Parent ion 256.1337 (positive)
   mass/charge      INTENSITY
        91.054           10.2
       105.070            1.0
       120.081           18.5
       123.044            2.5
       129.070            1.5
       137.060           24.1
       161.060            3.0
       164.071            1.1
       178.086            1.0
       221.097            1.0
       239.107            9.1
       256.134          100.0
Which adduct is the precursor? [M+H]+. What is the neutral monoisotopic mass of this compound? 255.1259. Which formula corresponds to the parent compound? C16H17NO2. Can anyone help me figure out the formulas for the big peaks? 239.107 C16H15O2+; 137.060 C8H9O2+; 120.081 C8H10N+; 91.054 C7H7+. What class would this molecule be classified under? Organoheterocyclic compounds > Benzazepines. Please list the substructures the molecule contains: phenol, secondary amine, benzene ring. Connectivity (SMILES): Oc1cc2c(cc1O)C(c1ccccc1)CNCC2. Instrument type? Orbitrap ID-X. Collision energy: 20% (normalized).
